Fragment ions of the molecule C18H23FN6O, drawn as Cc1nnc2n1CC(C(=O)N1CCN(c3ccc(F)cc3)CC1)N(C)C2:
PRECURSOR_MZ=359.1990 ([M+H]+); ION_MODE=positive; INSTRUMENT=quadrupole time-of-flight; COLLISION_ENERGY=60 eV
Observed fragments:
181.1143 (7, C10H14FN2+), 151.0988 (100), 150.0721 (8, C9H9FN+), 149.0831 (15), 138.0724 (23, C8H9FN+), 137.0640 (8, C8H8FN+), 136.0566 (13, C8H7FN+), 134.0722 (16), 122.0409 (12, C7H5FN+), 110.0721 (59), 109.0457 (5, C7H6F+), 97.0644 (6, C6H9O+), 96.0567 (12), 84.0569 (18, C3H6N3+), 83.0619 (12, C4H7N2+), 82.0661 (12, C5H8N+)
